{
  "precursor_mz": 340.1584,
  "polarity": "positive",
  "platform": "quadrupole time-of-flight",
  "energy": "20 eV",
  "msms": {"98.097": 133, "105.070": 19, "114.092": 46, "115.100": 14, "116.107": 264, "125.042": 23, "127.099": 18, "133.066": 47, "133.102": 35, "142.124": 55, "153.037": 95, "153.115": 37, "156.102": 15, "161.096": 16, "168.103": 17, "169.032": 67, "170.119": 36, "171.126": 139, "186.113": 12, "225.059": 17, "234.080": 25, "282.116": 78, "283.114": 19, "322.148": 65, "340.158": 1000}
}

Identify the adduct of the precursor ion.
[M+H]+
Q: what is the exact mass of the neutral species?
339.1504
Formulas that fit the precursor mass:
C17H25NO4S (+2.0 ppm), C12H23F2N5O2S (-8.6 ppm), C13H27ClN3O3P (+9.6 ppm); 42 CHNOPSFCl formulas within 10 ppm
Best-fit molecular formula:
C17H25NO4S
Elemental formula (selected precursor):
C17H26NO4S+
Connectivity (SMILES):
Cc1ccc(S(=O)(=O)C(C)C(=O)N2CC(C)OC(C)C2)c(C)c1
Identify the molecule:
2-(2,4-dimethylbenzenesulfonyl)-1-(2,6-dimethylmorpholin-4-yl)propan-1-one
